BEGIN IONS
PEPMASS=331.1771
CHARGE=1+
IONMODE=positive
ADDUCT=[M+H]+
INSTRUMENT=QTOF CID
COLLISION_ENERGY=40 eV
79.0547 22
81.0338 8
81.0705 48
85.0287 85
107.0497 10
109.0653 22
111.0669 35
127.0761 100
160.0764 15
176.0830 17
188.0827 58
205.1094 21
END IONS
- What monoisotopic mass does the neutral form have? 330.1692
- Interpret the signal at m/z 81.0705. C6H9+
- Which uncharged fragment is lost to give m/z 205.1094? C7H10O2
- Deduce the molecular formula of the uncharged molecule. C17H22N4O3
- Number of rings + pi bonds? 9
- Propose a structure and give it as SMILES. O=C(CCC1CCCO1)NCc1nc(COc2ccccc2)n[nH]1
